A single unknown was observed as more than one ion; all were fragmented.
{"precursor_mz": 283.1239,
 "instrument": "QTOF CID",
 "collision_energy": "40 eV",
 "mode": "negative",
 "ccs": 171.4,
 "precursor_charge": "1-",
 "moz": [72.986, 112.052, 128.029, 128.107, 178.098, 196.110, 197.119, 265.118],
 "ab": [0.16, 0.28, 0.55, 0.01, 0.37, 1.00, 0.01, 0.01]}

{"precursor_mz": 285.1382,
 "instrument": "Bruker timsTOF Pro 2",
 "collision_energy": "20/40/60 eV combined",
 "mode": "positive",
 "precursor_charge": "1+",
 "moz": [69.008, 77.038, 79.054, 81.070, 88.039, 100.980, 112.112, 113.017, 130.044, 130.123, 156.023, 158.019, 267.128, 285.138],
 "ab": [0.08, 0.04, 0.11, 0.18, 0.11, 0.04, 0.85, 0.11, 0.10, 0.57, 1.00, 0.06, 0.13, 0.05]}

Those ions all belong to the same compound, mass 284.1312 from 283.1239 as [M-H]-, 284.1309 from 285.1382 as [M+H]+.
FORMULA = C12H20N4O2S
FRAGMENTS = from the [M+H]+ precursor, 267.128 C12H19N4OS+, 156.023 C5H6N3OS+, 130.123 C7H16NO+, 112.112 C7H14N+, 81.070 C6H9+
SMILES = CCc1nnc(NC(=O)N(C)CC2(O)CCCC2)s1
NAME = 3-(5-ethyl-1,3,4-thiadiazol-2-yl)-1-[(1-hydroxycyclopentyl)methyl]-1-methylurea
